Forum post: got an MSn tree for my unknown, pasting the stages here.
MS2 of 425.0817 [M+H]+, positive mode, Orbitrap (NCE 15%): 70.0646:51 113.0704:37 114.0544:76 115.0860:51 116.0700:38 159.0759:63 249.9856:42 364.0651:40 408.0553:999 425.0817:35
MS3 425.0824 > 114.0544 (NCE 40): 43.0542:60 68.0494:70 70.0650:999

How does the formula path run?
C17H22BrN4O4+ -(C12H14BrN3O2)-> C5H8NO2+
- Which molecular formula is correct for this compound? C17H21BrN4O4
- Elucidated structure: C(CCCNC(N)=O)(NC(=O)CCn1ccc2c(Br)cccc21)C(=O)O
- Assigned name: EiM08-12025
